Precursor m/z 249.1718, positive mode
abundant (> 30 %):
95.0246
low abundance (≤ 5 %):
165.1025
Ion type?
[M+H]+
Which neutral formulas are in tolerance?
C10H21FN4O2 (-1.3 ppm), C13H20N4O (+3.3 ppm), C11H25N2O2P (-3.4 ppm), C12H25ClN2O (-4.1 ppm), C12H24O5 (+8.7 ppm); 6 CHNOPSFCl formulas within 10 ppm
Molecular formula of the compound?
C13H20N4O
Formula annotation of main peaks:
95.0246 C4H3N2O+
Detected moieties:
amide; nitrile; pyrazole
Deduced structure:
CCC(CC)n1ccc(C(=O)N(C)CCC#N)n1
Title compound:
N-(2-cyanoethyl)-N-methyl-1-(pentan-3-yl)-1H-pyrazole-3-carboxamide
Instrument:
Bruker timsTOF Pro 2
CE:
40 eV
Collision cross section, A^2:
158.1
